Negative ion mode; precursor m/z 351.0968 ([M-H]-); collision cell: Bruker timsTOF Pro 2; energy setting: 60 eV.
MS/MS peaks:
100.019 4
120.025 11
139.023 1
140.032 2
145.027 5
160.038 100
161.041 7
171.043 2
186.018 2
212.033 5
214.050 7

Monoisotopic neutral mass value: 352.1035
Dominant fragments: 212.033 C10H5F3NO-; 160.038 C7H5F3N-; 145.027 C7H4F3-; 120.025 C7H3FN-; 100.019 C7H2N-
Give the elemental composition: C17H15F3N2O3
Rings/DBs: 10
Inferred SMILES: O=C(Nc1cccc(C(F)(F)F)c1)C1CC(=O)N(Cc2ccco2)C1
